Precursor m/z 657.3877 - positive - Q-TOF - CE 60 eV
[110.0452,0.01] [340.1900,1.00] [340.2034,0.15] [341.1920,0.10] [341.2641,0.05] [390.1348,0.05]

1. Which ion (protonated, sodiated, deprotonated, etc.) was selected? [2M+Na]+
2. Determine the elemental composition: C19H27NO3
3. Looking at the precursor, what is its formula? C38H54N2NaO6+
